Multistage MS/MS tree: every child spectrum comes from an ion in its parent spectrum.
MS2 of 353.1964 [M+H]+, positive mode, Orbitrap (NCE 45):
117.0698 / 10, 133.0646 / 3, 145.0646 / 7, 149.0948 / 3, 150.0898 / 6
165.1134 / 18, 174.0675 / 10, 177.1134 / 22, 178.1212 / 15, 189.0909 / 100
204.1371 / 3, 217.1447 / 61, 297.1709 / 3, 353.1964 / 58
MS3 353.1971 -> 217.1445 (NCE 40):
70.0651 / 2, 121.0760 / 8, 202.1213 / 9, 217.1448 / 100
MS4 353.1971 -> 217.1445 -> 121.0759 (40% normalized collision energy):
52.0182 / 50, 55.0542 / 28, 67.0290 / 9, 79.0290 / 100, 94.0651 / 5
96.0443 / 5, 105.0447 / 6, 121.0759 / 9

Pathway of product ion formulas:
C20H25N4O2+ -(C8H8O2)-> C12H17N4+
Question: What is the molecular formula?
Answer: C20H24N4O2
Question: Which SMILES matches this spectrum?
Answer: c1nc(N2CCCC2)cc(N2CCCC2c2ccc3c(c2)OCCO3)n1
